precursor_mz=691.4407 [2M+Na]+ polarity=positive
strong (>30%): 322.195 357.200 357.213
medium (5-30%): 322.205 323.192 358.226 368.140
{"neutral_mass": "334.2256", "formula": "C19H30N2O3", "instrument": "Bruker timsTOF Pro 2", "collision_energy": "40 eV", "ccs": "265.7"}
